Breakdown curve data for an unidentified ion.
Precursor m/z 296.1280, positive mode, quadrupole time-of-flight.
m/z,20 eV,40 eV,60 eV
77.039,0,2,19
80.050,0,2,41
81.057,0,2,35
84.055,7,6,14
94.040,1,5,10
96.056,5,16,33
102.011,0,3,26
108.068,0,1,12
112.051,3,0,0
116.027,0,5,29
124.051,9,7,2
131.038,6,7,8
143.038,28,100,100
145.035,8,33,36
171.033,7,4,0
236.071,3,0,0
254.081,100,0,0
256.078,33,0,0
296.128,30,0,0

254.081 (C10H13ClN5O+) dominates at low energy and 143.038 (C6H8ClN2+) at high energy.
Which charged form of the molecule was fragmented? [M+H]+
Peak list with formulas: 254.081 C10H13ClN5O+; 143.038 C6H8ClN2+; 108.068 C6H8N2+; 96.056 C4H6N3+; 94.040 C4H4N3+; 84.055 C3H6N3+; 80.050 C5H6N+
Composition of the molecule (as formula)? C13H18ClN5O
Structure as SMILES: Cc1nn(CC(=O)Nc2ccnn2C(C)C)c(C)c1Cl
